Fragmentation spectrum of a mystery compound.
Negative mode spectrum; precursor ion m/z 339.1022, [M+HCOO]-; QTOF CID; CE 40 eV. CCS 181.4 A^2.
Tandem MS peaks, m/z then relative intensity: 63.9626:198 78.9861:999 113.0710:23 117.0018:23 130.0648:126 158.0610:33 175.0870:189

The [M+HCOO]- assignment implies a neutral mass of 339.1022 - 44.9982 = 294.1040 Da.
Formula: C14H18N2O3S, +0.6 ppm, RDBE 7 (one of 39 candidates at 10 ppm).
Breaking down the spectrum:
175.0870 C10H11N2O-, loss of C5H8O4S
158.0610 C10H8NO-, loss of C5H11NO4S
130.0648 C9H8N-, loss of C6H11NO5S
78.9861 CH3O2S-, loss of C14H16N2O3
63.9626 O2S-, loss of C15H19N2O3
Likely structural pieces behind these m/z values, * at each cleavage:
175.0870 *NC(=O)NC1CCc2ccccc21
158.0610 *C(=O)NC1CCc2ccccc21
130.0648 *NC1CCc2ccccc21
These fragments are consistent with 1-(2,3-dihydro-1H-inden-1-yl)-3-(1,1-dioxo-1lambda6-thiolan-3-yl)urea, C14H18N2O3S (O=S1(=O)CCC(NC(=O)NC2CCc3ccccc32)C1).
